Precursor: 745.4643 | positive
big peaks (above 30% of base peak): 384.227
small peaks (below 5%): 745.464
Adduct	[2M+Na]+
Formula	C20H31N3O3
Instrument	Bruker timsTOF Pro 2
Collision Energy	stepped 20/40/60 eV
Ccs	283.0
